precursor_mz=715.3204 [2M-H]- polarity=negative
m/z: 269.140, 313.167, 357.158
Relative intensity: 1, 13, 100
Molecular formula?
C18H22N4O4
Product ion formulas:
313.167 C17H21N4O2-
Structure, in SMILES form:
CC(C)n1ncc2c(C(=O)N3CCOC(C(=O)O)C3)cc(C3CC3)nc21
Name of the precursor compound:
4-[6-cyclopropyl-1-(propan-2-yl)-1H-pyrazolo[3,4-b]pyridine-4-carbonyl]morpholine-2-carboxylic acid
MS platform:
Bruker timsTOF Pro 2
Which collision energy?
20/40/60 eV combined
Collision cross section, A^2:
264.6
